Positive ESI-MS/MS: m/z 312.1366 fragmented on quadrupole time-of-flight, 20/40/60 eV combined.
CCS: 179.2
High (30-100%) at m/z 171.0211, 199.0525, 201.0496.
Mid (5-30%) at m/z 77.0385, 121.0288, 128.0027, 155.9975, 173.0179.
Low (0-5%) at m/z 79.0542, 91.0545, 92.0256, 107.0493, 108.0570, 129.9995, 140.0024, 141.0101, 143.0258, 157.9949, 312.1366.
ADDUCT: [M+H]+
PRECURSOR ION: C16H23ClNO3+
DIAGNOSTIC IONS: 77.0385 = phenyl
FORMULA: C16H22ClNO3
GROUPS: alcohol; methoxy; tertiary amine; benzene ring; piperidine; pyrrolidine; aryl chloride
SMILES: CCOc1cc(CN2CC3C(CO)C3C2)cc(Cl)c1OC
NAME: [(1R,5S,6R)-3-[(3-chloro-5-ethoxy-4-methoxyphenyl)methyl]-3-azabicyclo[3.1.0]hexan-6-yl]methanol
